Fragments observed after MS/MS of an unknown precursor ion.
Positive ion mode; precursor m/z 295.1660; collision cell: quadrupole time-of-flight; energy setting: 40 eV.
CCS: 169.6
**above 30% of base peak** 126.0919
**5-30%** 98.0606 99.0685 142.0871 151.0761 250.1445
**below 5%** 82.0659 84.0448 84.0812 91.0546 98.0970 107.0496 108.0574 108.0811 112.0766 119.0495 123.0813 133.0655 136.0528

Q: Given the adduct [M+H]+, what is the neutral mass? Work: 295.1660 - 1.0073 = 294.1587 Da.
The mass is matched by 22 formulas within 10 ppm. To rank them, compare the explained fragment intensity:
C15H22N2O4 +2.6 ppm, 100%
C8H19FN8O3 +7.8 ppm, 96%
C8H22N8O2S +0.3 ppm, 94%
C9H23N6O3P +6.1 ppm, 89%
Consensus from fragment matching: C15H22N2O4 (+2.6 ppm error, RDBE 6).
Subformula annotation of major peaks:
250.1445 C14H20NO3+, loss of formamide (or NH3 + CO) (CH3NO)
151.0761 C9H11O2+, loss of C6H12N2O2
142.0871 C7H12NO2+, loss of C8H11NO2
126.0919 C7H12NO+, loss of C8H11NO3
123.0813 C8H11O+, loss of C7H12N2O3
99.0685 C5H9NO+, loss of C10H14NO3
98.0606 C5H8NO+, loss of C10H15NO3
91.0546 C7H7+, loss of C8H16N2O4
84.0448 C4H6NO+, loss of C11H17NO3
Fragment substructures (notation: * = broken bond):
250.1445 *C1C(C)OCCN1CCOc1cccc(OC)c1
151.0761 *CCOc1cccc(OC)c1
126.0919 *CCN1CCOC(C)C1*
123.0813 *CCOc1cccc(*)c1
This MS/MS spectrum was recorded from COc1cccc(OCCN2CCOC(C)C2C(N)=O)c1, which has the formula C15H22N2O4.
WARNING: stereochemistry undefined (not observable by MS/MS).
